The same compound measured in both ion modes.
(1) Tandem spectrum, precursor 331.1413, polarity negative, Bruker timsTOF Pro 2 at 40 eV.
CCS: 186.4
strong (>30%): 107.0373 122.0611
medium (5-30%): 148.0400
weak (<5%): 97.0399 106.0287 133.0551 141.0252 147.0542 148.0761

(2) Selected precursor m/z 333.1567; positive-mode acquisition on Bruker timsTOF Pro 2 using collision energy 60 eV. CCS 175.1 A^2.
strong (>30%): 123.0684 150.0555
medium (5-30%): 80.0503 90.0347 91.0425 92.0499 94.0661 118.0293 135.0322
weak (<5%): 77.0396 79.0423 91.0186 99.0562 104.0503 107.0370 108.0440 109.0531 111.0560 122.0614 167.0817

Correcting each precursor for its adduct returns 332.1486 from 331.1413 as [M-H]-; 332.1494 from 333.1567 as [M+H]+.
1. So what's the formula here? C16H20N4O4
2. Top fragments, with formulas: from the [M-H]- precursor, 148.0400 C8H6NO2-, 122.0611 C7H8NO-
3. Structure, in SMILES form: COc1cc(CC(=O)NC2COCC2Oc2cnn(C)c2)ccn1
